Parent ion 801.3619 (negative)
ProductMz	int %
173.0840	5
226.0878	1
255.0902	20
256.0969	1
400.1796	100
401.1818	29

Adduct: [2M-H]-
Neutral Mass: 401.1852
Formula: C23H23N5O2
Fragments: 400.1796 C23H22N5O2-; 255.0902 C13H11N4O2-; 173.0840 C9H9N4-
Groups: amide, lactam, benzene ring, pyridine, pyrazole
Smiles: Cc1c(-c2ccncc2)n[nH]c1NC(=O)C1CC(=O)N(c2ccc3c(c2)CCC3)C1
Instrument: Bruker timsTOF Pro 2
Collision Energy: 20/40/60 eV combined
Ccs: 286.4
